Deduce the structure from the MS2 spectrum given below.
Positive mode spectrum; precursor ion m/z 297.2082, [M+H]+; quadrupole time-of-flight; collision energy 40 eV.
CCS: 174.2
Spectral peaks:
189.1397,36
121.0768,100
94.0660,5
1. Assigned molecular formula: C18H24N4
2. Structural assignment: c1cncc(CNC2CCCc3cn(C4CCCC4)nc32)c1
3. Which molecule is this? 2-cyclopentyl-N-[(pyridin-3-yl)methyl]-4,5,6,7-tetrahydro-2H-indazol-7-amine
